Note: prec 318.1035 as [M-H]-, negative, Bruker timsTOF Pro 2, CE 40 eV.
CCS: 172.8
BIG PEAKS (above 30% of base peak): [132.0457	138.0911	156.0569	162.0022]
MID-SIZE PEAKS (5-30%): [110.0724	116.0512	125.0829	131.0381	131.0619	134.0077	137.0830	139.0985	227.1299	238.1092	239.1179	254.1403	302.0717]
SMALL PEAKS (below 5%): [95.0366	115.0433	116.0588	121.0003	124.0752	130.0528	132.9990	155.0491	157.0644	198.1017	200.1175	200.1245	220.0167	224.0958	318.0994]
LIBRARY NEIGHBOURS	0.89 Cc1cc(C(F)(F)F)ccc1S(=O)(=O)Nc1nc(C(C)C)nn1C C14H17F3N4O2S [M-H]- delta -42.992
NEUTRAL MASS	319.1103
CANDIDATE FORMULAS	C14H14F5N3 (0.0 ppm), C14H17N5O2S (+1.5 ppm), C11H18FN5O3S (-2.1 ppm), C11H19Cl2N7 (+9.0 ppm), C17H19FNO2P (-9.3 ppm); 54 CHNOPSFCl formulas within 10 ppm
FORMULA	C14H17N5O2S
PRECURSOR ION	C14H16N5O2S-
FRAGMENTS	302.0717 C13H12N5O2S-, 162.0022 C8H4NOS-, 139.0985 C6H11N4-, 137.0830 C6H9N4-, 134.0077 C7H4NS-
SMILES	n1c(C(C)C)nn(C)c1NS(=O)(=O)c1ccc(C#N)cc1C
